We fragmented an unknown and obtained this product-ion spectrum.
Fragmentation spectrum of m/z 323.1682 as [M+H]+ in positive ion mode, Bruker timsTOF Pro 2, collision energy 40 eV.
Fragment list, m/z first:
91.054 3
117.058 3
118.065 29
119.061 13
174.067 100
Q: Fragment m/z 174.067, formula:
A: C9H8N3O+
Q: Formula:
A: C16H20F2N4O
Q: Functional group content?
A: amide, pyrazole
Q: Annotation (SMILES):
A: Cn1ccc(-c2cc(C(=O)NC3CCC(C(F)F)CC3)n[nH]2)c1
